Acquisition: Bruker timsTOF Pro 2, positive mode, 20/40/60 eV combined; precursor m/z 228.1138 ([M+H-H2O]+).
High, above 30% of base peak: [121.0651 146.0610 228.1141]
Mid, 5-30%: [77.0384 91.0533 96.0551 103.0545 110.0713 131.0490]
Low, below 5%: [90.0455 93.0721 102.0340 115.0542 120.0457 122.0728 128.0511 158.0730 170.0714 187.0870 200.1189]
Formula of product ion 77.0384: C6H5+
Based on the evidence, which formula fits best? C13H15N3O2
Groups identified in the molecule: amide; benzene ring; pyrazole
Q: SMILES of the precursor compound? CC(Oc1ccccc1)C(=O)Nc1ccn(C)n1
